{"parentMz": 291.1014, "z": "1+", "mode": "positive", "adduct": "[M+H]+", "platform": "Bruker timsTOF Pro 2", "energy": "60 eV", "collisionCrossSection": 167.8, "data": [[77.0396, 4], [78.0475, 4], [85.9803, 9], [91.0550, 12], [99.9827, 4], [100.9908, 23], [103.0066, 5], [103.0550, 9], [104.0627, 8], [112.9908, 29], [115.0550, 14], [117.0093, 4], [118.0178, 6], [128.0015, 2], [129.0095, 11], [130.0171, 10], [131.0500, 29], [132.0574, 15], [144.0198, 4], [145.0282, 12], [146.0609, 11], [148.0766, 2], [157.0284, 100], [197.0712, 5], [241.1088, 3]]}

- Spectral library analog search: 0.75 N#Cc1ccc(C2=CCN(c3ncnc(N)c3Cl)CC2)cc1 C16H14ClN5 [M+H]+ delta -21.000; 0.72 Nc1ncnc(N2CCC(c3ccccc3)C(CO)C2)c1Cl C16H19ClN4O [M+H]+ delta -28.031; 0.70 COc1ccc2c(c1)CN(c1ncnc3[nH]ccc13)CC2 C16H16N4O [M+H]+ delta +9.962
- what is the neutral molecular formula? C14H15ClN4O
- Diagnostic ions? 91.0550 = benzyl/tropylium, 77.0396 = phenyl
- Structure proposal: COc1cccc2c1CCN(c1ncnc(N)c1Cl)C2
